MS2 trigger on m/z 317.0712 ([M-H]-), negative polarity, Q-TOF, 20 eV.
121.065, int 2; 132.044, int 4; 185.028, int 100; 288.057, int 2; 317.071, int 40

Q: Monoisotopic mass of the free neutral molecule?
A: 318.0787
Q: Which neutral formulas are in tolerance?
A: C14H14N4O3S (-0.6 ppm), C14H11F5N2O (-2.1 ppm), C9H18O12 (-4.2 ppm), C20H15O2P (-7.8 ppm); 74 CHNOPSFCl formulas within 10 ppm
Q: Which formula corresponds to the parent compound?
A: C14H14N4O3S
Q: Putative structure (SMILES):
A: CCOc1cccc(S(=O)(=O)Nc2ccc3[nH]nnc3c2)c1
